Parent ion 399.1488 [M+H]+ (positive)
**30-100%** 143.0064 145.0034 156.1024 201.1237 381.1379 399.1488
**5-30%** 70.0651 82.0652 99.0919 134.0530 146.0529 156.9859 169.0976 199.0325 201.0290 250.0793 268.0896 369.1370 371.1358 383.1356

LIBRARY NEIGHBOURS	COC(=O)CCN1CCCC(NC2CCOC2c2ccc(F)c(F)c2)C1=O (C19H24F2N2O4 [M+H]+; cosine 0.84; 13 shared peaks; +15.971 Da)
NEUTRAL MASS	398.1409
FORMULA	C19H24ClFN2O4
FRAGMENTS	381.1379 C19H23ClFN2O3+, 369.1370 C18H23ClFN2O3+, 201.1237 C9H17N2O3+, 156.1024 C8H14NO2+, 143.0064 C7H5ClF+
RDBE	8
GROUPS	ester, lactam, methoxy, secondary amine, benzene ring, aryl fluoride, aryl chloride
SMILES	c1cc(C2OCCC2NC2CCCN(CCC(=O)OC)C2=O)cc(F)c1Cl
INSTRUMENT	Bruker timsTOF Pro 2
COLLISION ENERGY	stepped 20/40/60 eV
CCS	190.7
